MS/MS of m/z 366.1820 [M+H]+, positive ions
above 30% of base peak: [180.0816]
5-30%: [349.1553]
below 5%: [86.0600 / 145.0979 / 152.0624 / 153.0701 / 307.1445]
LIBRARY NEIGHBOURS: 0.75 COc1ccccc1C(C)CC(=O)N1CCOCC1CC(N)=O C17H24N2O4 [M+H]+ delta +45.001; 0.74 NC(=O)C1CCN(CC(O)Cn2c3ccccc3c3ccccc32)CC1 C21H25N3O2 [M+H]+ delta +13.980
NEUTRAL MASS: 365.1739
CANDIDATE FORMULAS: C10H26ClF2N7O3 (-1.8 ppm), C21H23N3O3 (+2.1 ppm), C20H28ClNO3 (-2.9 ppm), C10H25F2N5O7 (+6.9 ppm), C14H28FN5OS2 (+7.6 ppm); 55 CHNOPSFCl formulas within 10 ppm
FORMULA: C21H23N3O3
SMILES: NC(=O)CC1COCCN1C(=O)CCn1c2ccccc2c2ccccc21
INSTRUMENT: Bruker timsTOF Pro 2
COLLISION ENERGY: stepped 20/40/60 eV
CCS: 176.8
